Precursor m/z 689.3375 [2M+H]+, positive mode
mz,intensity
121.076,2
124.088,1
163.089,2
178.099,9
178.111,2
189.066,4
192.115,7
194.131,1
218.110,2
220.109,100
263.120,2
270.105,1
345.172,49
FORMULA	C18H21FN4O2
SMILES	Cc1cc(F)cc(NC(=O)C2CCC(=O)N(C)C2c2cnn(C)c2)c1
INSTRUMENT	Bruker timsTOF Pro 2
COLLISION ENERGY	stepped 20/40/60 eV
CCS	262.5
